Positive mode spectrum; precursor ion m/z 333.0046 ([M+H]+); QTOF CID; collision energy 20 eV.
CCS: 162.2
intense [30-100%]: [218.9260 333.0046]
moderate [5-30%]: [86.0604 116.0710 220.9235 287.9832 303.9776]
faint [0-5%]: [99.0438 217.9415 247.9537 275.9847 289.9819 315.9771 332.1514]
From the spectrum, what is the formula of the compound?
C12H11BrF2N2O2
Elucidated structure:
C(=O)(c1cc(F)cc(Br)c1F)N1CC(C)(C(N)=O)C1
